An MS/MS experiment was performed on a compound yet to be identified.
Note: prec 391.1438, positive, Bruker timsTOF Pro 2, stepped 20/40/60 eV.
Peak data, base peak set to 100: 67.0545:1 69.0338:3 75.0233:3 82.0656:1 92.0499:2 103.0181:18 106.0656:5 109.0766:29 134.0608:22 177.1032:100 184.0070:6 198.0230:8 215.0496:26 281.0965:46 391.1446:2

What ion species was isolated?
[M+H]+
Elemental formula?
C18H22N4O4S
Name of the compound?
4-{[1-(5-cyclopropyl-1,2,4-oxadiazol-3-yl)cyclopentyl]sulfamoyl}-N-methylbenzamide
In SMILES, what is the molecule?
CNC(=O)c1ccc(S(=O)(=O)NC2(c3noc(C4CC4)n3)CCCC2)cc1
